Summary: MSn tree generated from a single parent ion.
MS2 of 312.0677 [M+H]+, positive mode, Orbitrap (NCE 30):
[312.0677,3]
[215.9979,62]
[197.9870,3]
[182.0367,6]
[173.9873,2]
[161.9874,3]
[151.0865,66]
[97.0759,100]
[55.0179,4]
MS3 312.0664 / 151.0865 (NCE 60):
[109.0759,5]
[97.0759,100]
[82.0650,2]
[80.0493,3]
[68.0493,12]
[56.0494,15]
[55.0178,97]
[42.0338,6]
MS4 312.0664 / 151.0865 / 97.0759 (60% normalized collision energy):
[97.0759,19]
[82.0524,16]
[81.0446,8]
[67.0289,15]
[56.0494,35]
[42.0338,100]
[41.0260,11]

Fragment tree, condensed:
C14H16Cl2N3O+, minus C6H5Cl2N gives C8H11N2O+, minus C3H2O gives C5H9N2+
formula	C14H15Cl2N3O
smiles	Cc1cc(C)n(CCC(=O)Nc2cc(Cl)cc(Cl)c2)n1
